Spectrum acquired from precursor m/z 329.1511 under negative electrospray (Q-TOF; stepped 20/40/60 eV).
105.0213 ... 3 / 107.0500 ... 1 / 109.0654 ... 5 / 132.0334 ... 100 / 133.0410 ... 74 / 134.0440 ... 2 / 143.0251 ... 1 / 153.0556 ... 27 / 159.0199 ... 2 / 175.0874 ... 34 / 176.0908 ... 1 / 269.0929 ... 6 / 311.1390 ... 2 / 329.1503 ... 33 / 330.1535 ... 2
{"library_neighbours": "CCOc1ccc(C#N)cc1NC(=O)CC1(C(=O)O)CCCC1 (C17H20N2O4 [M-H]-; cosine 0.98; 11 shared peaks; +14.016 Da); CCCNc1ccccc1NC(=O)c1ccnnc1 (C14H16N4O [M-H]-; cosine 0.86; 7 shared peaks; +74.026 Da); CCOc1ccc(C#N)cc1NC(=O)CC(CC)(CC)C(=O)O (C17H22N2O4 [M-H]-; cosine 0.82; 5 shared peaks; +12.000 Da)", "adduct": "[M-H]-", "formula": "C18H22N2O4", "precursor_ion": "C18H21N2O4-", "groups": "carboxylic acid, amide, nitrile, benzene ring", "smiles": "C1(CC(=O)Nc2cc(C#N)ccc2OC(C)C)(C(=O)O)CCCC1"}
